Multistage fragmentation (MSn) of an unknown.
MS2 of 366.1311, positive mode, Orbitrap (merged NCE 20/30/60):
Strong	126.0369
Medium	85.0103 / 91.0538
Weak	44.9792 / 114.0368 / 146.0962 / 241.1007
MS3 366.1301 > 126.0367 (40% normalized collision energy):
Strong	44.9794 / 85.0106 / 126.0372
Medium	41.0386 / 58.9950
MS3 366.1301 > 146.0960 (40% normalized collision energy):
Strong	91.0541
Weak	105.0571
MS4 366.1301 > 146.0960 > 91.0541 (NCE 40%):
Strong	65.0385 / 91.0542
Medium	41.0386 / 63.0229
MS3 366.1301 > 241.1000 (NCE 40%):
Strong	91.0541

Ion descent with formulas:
C17H24N3O2S2+ -(C11H16N2O2S)-> C6H8NS+
C17H24N3O2S2+ -(C6H7NS)-> C11H17N2O2S+
{"adduct": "[M+H]+", "formula": "C17H23N3O2S2", "smiles": "Cc1nc(C)c(CN(C)C2CN(S(=O)(=O)Cc3ccccc3)C2)s1", "name": "N-[(2,4-dimethyl-1,3-thiazol-5-yl)methyl]-N-methyl-1-phenylmethanesulfonylazetidin-3-amine"}
